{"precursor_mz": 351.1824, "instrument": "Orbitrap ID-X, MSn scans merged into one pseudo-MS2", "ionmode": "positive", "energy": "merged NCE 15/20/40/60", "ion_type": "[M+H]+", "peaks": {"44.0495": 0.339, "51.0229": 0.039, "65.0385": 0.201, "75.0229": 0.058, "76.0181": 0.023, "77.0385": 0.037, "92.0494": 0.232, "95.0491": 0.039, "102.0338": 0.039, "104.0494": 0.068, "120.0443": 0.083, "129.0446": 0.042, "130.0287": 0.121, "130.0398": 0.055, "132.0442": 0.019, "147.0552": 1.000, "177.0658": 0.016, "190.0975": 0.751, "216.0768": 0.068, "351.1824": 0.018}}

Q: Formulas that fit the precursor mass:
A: C17H23FN4O3 (-0.8 ppm), C11H24FN8O2P (+2.1 ppm), C20H22N4O2 (+2.4 ppm), C19H27ClN2O2 (-2.8 ppm), C12H26F4N4OS (-3.5 ppm); 25 CHNOPSFCl formulas within 5 ppm
Q: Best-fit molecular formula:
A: C20H22N4O2
Q: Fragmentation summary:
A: 190.0975 C10H12N3O+, 147.0552 C8H7N2O+, 44.0495 C2H6N+
Q: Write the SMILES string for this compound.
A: c1cccc2c(=O)[nH]c(CN(C)C(=O)NCCc3cccc(C)c3)nc12
